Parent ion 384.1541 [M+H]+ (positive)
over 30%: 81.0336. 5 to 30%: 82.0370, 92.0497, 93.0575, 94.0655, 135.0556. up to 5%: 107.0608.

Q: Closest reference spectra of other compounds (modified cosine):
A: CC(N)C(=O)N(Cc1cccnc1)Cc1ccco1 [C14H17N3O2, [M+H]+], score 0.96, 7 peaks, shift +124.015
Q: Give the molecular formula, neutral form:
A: C18H20F3N3O3
Q: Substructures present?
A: amide; pyridine; furan; trifluoromethyl
Q: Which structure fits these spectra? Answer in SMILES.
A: CC(C)C(NC(=O)C(F)(F)F)C(=O)N(Cc1cccnc1)Cc1ccco1
Q: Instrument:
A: Bruker timsTOF Pro 2
Q: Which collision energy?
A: 60 eV
Q: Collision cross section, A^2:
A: 181.9
